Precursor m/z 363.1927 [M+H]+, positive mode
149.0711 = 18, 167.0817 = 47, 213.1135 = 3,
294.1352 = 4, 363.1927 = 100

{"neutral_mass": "362.1855", "formula": "C20H22N6O", "precursor_ion": "C20H23N6O+", "smiles": "Cn1nc(C(=O)Nc2nc3ccccc3nc2N2CCCC2)cc1C1CC1", "instrument": "Orbitrap ID-X", "collision_energy": "NCE 20"}
